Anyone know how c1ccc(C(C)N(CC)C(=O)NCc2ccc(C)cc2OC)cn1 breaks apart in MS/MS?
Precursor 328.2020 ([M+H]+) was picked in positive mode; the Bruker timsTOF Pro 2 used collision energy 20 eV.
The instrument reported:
105.070|3 (C8H9+) / 106.066|32 (C7H8N+) / 108.081|25 (C7H10N+) / 135.081|99 (C9H11O+) / 151.123|7 (C9H15N2+) / 177.103|5 (C10H13N2O+) / 194.129|2 (C10H16N3O+) / 328.202|100 (C19H26N3O2+)
